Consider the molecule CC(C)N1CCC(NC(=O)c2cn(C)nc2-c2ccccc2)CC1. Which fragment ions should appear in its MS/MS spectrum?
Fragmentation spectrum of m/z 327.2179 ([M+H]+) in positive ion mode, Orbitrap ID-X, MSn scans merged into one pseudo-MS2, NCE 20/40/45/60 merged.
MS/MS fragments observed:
42.034; 90 "C2H4N+" / 51.023; 92 "C4H3+" / 54.034; 30 "C3H4N+" / 63.023; 80 "C5H3+" / 77.038; 115 "C6H5+" /
89.038; 155 / 95.049; 128 "C6H7O+" / 115.042; 26 / 116.049; 200 / 126.128; 46 "C8H16N+" /
128.062; 25 / 130.065; 44 / 142.053; 111 "C9H6N2+" / 144.044; 258 / 185.071; 1000 "C11H9N2O+" /
327.218; 44 "C19H27N4O+"
